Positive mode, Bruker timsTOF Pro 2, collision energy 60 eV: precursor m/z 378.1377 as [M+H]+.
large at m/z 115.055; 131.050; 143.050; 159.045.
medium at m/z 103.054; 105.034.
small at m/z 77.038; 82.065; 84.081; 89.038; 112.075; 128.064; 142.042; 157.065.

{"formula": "C19H23NO5S", "rdbe": "9", "groups": "carboxylic acid, sulfonamide, benzene ring, piperidine", "smiles": "CCCOc1ccc(S(=O)(=O)N2CCC(C(=O)O)CC2)c2ccccc12", "name": "1-[(4-propoxynaphthalen-1-yl)sulfonyl]piperidine-4-carboxylic acid"}
